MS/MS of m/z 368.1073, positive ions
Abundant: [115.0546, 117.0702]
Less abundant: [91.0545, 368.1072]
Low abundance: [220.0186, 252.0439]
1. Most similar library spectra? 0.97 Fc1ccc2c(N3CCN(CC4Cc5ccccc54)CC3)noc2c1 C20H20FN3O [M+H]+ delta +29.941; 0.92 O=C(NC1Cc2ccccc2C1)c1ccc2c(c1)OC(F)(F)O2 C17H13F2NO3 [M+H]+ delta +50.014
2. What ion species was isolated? [M+H]+
3. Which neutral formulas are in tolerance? C24H14FNO2 (-2.3 ppm), C19H17N3O3S (+2.6 ppm), C17H19FNO5P (+4.2 ppm); 116 CHNOPSFCl formulas within 10 ppm
4. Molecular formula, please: C19H17N3O3S
5. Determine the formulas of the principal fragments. 252.0439 C10H10N3O3S+, 117.0702 C9H9+, 115.0546 C9H7+, 91.0545 C7H7+
6. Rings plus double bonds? 13
7. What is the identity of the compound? methyl 7-methyl-4-oxo-2-[(3-phenylprop-2-en-1-yl)sulfanyl]-3H,4H-pyrido[2,3-d]pyrimidine-5-carboxylate
8. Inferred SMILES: O=C(OC)c1cc(C)nc2nc(SCC=Cc3ccccc3)[nH]c(=O)c12
9. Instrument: Bruker timsTOF Pro 2
10. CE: stepped 20/40/60 eV
11. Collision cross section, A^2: 189.8
